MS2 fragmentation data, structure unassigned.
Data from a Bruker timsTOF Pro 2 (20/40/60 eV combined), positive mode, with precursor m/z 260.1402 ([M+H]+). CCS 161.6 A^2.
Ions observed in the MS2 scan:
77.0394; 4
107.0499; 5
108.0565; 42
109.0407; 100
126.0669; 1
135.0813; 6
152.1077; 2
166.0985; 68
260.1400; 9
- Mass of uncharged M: 259.1321
- What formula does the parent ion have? C14H18N3O2+
- Interpreted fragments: 166.0985 C8H12N3O+; 135.0813 C9H11O+; 109.0407 C5H5N2O+; 108.0565 C5H6N3+; 107.0499 C7H7O+; 77.0394 C6H5+
- Which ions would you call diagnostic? 77.0394 = phenyl
- Elemental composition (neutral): C14H17N3O2
- What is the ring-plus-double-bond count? 8
- What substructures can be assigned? amide, benzene ring, pyrazole
- Assigned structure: Cc1cc(C(=O)NC(C)COc2ccccc2)[nH]n1
